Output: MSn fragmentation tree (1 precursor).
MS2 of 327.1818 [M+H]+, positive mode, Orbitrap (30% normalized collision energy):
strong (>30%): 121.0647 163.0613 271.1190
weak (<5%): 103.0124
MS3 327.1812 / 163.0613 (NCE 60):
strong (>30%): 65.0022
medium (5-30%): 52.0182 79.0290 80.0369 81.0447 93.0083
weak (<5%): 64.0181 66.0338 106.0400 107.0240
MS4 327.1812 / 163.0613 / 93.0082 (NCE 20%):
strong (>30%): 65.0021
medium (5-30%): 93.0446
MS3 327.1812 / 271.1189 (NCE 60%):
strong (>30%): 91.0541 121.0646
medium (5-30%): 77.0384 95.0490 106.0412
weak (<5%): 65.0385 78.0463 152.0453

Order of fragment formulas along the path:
C18H23N4O2+, minus C11H16O gives C7H7N4O+
C18H23N4O2+, minus C4H8 gives C14H15N4O2+
{"formula": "C18H22N4O2", "smiles": "COc1cccc(Cn2nc(C)c3cnn(C(C)(C)C)c3c2=O)c1"}
